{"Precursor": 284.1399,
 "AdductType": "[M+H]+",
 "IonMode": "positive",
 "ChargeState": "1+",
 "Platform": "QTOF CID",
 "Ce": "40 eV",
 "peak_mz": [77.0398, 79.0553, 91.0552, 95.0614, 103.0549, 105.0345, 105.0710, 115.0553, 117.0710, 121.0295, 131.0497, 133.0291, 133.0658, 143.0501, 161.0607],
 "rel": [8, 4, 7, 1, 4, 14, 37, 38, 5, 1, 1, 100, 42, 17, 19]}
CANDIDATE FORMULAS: C16H17N3O2 (+1.9 ppm), C11H17F4N3O (+6.5 ppm), C12H23ClFNO3 (-8.6 ppm); 21 CHNOPSFCl formulas within 10 ppm
FORMULA: C16H17N3O2
FRAGMENTS: 161.0607 C10H9O2+, 133.0658 C9H9O+, 133.0291 C8H5O2+, 115.0553 C9H7+, 105.0710 C8H9+
DIAGNOSTIC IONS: 105.0345 = benzoyl; 77.0398 = phenyl
RDBE: 10
SMILES: O=C(c1ccccc1OC1CC1)N1CC(n2ccnc2)C1
